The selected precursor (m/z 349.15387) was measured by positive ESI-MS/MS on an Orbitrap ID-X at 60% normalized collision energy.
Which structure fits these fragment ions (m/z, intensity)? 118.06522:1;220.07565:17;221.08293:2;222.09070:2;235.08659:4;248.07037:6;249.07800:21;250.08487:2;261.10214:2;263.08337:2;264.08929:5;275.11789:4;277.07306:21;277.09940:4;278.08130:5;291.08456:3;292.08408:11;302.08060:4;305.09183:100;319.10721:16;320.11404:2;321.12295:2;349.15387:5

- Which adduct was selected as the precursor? [M+H]+
- Elemental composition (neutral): C21H20N2O3
- functional_groups: aniline nitrogen; benzene ring
- Give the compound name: EMI56
- Output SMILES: CCN(CC)c1cc2oc(=O)c(-c3nc4ccccc4o3)cc2cc1C
